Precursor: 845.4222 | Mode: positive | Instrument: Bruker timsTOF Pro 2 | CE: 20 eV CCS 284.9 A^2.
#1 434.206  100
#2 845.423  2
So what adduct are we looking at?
[2M+Na]+
Formula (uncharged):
C23H29N3O4
Which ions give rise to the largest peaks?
434.206 C23H29N3NaO4+
Double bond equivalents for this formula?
11
